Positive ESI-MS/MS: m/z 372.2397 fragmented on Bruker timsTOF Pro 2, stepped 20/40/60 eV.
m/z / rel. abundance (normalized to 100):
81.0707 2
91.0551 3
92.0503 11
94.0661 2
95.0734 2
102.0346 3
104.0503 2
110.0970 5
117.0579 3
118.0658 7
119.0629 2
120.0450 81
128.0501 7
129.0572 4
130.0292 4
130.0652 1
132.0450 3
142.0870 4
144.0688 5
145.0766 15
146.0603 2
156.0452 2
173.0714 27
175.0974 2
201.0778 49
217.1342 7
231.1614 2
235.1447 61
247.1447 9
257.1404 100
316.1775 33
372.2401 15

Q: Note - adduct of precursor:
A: [M+H]+
Q: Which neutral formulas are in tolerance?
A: C20H29N5O2 (+0.8 ppm), C17H30FN5O3 (-2.3 ppm), C20H34FNO2S (+8.1 ppm); 29 CHNOPSFCl formulas within 10 ppm
Q: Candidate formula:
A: C20H29N5O2
Q: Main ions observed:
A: 257.1404 C14H17N4O+; 235.1447 C13H19N2O2+; 120.0450 C7H6NO+
Q: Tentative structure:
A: CC(C)(C)n1cc(CNc2ccc(C(=O)N3CCC(CO)CC3)cc2)nn1
